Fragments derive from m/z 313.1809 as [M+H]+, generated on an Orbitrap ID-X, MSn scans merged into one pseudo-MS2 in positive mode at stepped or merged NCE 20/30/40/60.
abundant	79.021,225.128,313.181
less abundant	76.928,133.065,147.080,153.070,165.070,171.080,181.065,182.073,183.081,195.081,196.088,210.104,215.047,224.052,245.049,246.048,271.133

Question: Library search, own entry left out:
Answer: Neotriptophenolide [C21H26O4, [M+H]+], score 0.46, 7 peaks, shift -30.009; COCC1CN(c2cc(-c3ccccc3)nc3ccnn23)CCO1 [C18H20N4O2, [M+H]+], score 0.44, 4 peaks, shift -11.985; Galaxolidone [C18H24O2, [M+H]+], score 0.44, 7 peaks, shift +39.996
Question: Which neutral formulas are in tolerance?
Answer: C15H27F3OS (+0.5 ppm), C10H25FN6O2S (-2.4 ppm), C20H24O3 (+3.5 ppm), C11H29N4O2PS (-4.0 ppm), C18H26F2S (+4.1 ppm); 16 CHNOPSFCl formulas within 5 ppm
Question: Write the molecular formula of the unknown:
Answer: C20H24O3
Question: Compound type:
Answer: Oxosteroids
Question: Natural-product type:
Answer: Terpenoids; Diterpenoids
Question: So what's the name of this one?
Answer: Triptophenolide
Question: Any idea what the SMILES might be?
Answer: c12ccc(C(C)C)c(O)c1CCC1C3=C(CCC21C)C(=O)OC3
Question: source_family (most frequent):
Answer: Celastraceae
